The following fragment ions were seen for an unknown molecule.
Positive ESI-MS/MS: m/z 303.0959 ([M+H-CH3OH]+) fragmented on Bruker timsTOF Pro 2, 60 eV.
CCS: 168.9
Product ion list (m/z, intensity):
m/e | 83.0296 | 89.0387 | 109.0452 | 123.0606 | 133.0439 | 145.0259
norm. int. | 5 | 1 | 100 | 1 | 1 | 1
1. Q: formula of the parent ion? C16H16FN2OS+
2. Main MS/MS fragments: 109.0452 C7H6F+
3. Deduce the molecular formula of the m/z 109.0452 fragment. C7H6F+
4. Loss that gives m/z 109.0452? C9H10N2OS
5. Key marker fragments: 109.0452 = fluorobenzyl
6. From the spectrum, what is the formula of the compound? C17H19FN2O2S
7. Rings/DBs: 9
8. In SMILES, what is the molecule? COCc1csc(NC(=O)C2(c3ccc(F)cc3)CCCC2)n1
